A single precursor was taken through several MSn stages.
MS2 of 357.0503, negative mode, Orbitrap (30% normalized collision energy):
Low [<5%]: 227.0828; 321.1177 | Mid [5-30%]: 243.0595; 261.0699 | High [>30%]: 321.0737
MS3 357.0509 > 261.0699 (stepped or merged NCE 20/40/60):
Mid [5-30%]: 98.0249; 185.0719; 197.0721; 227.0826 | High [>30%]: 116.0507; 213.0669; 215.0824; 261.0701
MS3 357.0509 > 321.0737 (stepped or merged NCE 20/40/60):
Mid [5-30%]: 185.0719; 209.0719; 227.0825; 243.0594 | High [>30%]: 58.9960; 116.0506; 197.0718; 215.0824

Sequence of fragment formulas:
C15H18ClN2O2S2- -(C2H5ClS)-> C13H13N2O2S-
C15H18ClN2O2S2- -(ClH)-> C15H17N2O2S2-
{"adduct": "[M+Cl]-", "formula": "C15H18N2O2S2", "smiles": "c12ccccc1[nH]c(C(=O)NCC1(O)CSCCSC1)c2"}
